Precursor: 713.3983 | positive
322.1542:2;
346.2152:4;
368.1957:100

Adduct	[2M+Na]+
Neutral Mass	345.2052
Formula	C19H27N3O3
Precursor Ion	C38H54N6NaO6+
Smiles	COc1cccc2[nH]cc(CCNC(=O)NCC3CCCCC3O)c12
Instrument	Bruker timsTOF Pro 2
Collision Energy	20 eV
Ccs	257.2
